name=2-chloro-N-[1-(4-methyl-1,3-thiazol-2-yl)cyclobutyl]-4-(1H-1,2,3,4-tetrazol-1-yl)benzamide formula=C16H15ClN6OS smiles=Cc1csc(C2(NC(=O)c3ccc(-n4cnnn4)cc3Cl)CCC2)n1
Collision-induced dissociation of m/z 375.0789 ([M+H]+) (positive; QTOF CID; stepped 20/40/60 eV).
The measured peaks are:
[(112.022, 5) | (123.995, 17) | (137.030, 39) | (150.036, 3) | (151.007, 4) | (152.053, 100) | (179.002, 34)]
CCS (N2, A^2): 189.8
